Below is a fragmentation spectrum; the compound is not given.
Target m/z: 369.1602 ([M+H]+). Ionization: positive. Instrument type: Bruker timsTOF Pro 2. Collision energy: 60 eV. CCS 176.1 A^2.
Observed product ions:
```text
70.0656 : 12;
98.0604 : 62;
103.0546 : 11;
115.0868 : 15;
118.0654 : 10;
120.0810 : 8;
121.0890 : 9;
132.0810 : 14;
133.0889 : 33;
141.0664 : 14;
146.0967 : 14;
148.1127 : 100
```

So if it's [M+H]+, the molecule itself is 369.1602 - 1.0073 = 368.1529 Da.
82 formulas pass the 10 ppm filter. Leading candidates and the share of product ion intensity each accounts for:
C24H20N2O2 +1.2 ppm, 100%
C16H24N4O4S +3.0 ppm, 100%
C19H21ClN6 +3.5 ppm, 100%
The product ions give C16H24N4O4S and C24H20N2O2 the same support; formula: C16H24N4O4S (+3.0 ppm, RDBE 7).
So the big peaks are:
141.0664 C6H9N2O2+, loss of C10H16N2O2S
132.0810 C9H10N+, loss of C7H15N3O4S
118.0654 C8H8N+, loss of C8H17N3O4S
115.0868 C5H11N2O+, loss of C11H14N2O3S
103.0546 C8H7+, loss of C8H18N4O4S
98.0604 C5H8NO+, loss of C11H17N3O3S
70.0656 C4H8N+, loss of C12H17N3O4S; pyrrolinium (proline/pyrrolidine immonium)
Substructure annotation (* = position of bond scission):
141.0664 *C(=O)NCC1CCC(=O)N1
118.0654 *NC(C)c1ccc(*)cc1
115.0868 *NCC1CCC(=O)N1
103.0546 *c1ccc(C(*)C)cc1
Final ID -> CC(NC(=O)NCC1CCC(=O)N1)c1ccc(S(=O)(=O)N(C)C)cc1 | C16H24N4O4S
